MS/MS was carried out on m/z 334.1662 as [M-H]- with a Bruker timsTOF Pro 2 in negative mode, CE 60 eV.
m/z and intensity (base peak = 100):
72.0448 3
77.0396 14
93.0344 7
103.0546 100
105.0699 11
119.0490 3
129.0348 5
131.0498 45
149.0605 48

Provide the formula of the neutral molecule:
C18H25NO5
Which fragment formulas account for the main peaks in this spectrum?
149.0605 C9H9O2-, 131.0498 C9H7O-, 105.0699 C8H9-, 103.0546 C8H7-, 77.0396 C6H5-
Functional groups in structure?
carboxylic acid; amide; methoxy; benzene ring; morpholine
Inferred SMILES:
COCC1CN(C(=O)CCc2ccccc2C(=O)O)CC(C)(C)O1
